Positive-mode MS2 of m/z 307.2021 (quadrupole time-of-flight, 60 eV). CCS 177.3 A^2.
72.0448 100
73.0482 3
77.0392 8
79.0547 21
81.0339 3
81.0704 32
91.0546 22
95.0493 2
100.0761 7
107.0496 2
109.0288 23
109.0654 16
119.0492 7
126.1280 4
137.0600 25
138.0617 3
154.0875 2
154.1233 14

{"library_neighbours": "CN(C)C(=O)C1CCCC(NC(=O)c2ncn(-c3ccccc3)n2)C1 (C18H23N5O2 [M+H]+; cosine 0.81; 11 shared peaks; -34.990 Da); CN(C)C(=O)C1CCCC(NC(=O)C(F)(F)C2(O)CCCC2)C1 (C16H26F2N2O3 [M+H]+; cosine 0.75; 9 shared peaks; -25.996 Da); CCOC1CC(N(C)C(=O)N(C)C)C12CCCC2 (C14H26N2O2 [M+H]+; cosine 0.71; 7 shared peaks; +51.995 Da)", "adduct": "[M+H]+", "neutral_mass": "306.1943", "candidate_formulas": "C17H26N2O3 (+1.6 ppm), C17H26F4 (-7.3 ppm), C14H30N2O3S (-9.4 ppm); 14 CHNOPSFCl formulas within 10 ppm", "formula": "C17H26N2O3", "fragments": "154.1233 C9H16NO+; 137.0600 C8H9O2+; 109.0654 C7H9O+; 91.0546 C7H7+; 81.0704 C6H9+; 79.0547 C6H7+; 77.0392 C6H5+; 72.0448 C3H6NO+", "smiles": "o1ccc(C(C)C)c1C(=O)NC1CCCC(C(=O)N(C)C)C1", "name": "N-[3-(dimethylcarbamoyl)cyclohexyl]-3-(propan-2-yl)furan-2-carboxamide"}
